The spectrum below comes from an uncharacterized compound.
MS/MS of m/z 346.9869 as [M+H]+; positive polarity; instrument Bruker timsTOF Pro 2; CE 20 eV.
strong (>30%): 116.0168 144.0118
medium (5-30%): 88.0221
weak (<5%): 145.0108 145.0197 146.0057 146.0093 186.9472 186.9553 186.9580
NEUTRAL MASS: 345.9787
PRECURSOR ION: C12H13BrFN2O2S+
FRAGMENTS: 144.0118 C5H6NO2S+, 116.0168 C4H6NOS+, 88.0221 C3H6NS+
FORMULA: C12H12BrFN2O2S
RDBE: 7
GROUPS: amide; lactam; thioether; benzene ring; aryl fluoride; aryl bromide
SMILES: N(Cc1cc(F)ccc1Br)C(=O)CN1CSCC1=O
